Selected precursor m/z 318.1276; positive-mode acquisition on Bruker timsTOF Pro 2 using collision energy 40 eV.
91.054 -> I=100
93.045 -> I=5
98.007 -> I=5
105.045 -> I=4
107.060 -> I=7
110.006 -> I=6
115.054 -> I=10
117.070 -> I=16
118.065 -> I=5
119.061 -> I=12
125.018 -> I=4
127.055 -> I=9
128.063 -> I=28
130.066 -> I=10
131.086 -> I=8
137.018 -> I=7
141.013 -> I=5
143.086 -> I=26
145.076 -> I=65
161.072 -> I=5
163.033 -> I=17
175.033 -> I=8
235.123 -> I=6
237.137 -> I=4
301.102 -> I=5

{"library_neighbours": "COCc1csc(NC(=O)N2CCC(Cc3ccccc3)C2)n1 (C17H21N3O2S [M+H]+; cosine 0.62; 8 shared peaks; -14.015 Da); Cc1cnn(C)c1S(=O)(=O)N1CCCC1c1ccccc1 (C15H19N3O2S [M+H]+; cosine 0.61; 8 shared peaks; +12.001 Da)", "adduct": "[M+H]+", "formula": "C16H19N3O2S", "diagnostic_ions": "91.054 = benzyl/tropylium", "smiles": "NS(=O)(=O)c1cccnc1N1CCC(Cc2ccccc2)C1"}
